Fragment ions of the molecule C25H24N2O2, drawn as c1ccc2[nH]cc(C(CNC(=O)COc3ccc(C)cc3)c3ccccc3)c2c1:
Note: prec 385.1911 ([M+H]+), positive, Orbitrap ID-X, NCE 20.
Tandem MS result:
30-100% at m/z 220.112	268.133.
5-30% at m/z 132.080	240.138	120.080.
0-5% at m/z 121.064	211.111.
